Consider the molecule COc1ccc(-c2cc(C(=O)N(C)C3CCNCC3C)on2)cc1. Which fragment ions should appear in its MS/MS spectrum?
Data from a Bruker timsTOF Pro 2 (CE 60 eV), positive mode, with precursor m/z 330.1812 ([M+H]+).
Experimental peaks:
mz,intensity
67.0539,5
68.0499,26
69.0579,16
69.0700,95
70.0653,45
76.0319,3
77.0389,15
79.0545,9
81.0700,11
82.0658,10
83.0732,9
91.0553,4
92.0262,5
96.0810,10
98.0969,90
107.0502,2
116.0499,2
131.0372,10
146.0608,100
174.0555,14
